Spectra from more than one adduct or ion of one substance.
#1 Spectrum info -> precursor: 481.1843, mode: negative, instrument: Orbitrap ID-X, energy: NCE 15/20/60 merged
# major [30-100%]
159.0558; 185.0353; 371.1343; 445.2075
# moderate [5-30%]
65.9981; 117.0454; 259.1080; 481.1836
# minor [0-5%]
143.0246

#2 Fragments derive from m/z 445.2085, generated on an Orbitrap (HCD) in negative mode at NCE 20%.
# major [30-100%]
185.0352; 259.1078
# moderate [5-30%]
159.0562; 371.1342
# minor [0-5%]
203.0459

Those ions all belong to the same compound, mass 446.2149 from 481.1843 as [M+Cl]-, 446.2158 from 445.2085 as [M-H]-.
1. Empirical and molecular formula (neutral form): C22H30N4O6
2. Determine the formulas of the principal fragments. from the [M-H]- precursor, 371.1342 C18H19N4O5-, 259.1078 C14H15N2O3-, 185.0352 C10H5N2O2-, 159.0562 C9H7N2O-
3. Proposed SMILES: O=C(NCCCCCCC(=O)NO)c1cc(-c2ccc(NC(=O)OC(C)(C)C)cc2)on1
